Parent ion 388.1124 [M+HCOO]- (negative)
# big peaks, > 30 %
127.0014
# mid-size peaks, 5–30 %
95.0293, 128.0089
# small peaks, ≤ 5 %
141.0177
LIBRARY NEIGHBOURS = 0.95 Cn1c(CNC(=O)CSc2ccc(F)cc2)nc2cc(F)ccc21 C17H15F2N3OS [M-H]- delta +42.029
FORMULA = C18H18FN3OS
SMILES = CCn1c(CNC(=O)CSc2ccc(F)cc2)nc2ccccc21
NAME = N-[(1-ethyl-1H-1,3-benzodiazol-2-yl)methyl]-2-[(4-fluorophenyl)sulfanyl]acetamide
INSTRUMENT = Bruker timsTOF Pro 2
COLLISION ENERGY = 40 eV
CCS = 187.7
